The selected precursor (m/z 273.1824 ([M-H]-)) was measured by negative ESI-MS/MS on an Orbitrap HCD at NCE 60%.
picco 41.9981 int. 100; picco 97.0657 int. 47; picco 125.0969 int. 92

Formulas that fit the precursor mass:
C13H26N2O4 (+1.5 ppm), C14H22N6 (-3.3 ppm), C16H25F3 (-4.2 ppm)
Give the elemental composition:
C13H26N2O4
Q: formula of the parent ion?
C13H25N2O4-
Identify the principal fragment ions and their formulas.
125.0969 C8H13O-; 97.0657 C6H9O-; 41.9981 CNO-
RDBE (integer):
2
Is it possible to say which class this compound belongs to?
Amines
Tentative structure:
OCCNC(=O)CCCCCCCC(=O)NCCO
Give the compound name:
Adelmidrol
